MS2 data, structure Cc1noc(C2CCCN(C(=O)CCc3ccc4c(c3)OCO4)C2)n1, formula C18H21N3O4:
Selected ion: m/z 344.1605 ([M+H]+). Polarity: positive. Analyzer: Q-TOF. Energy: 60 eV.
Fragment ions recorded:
strong (>30%): 135.0446 | medium (5-30%): 77.0387 79.0543 82.0652 84.0810 105.0338 139.0873 | weak (<5%): 91.0543 95.0608 168.1135
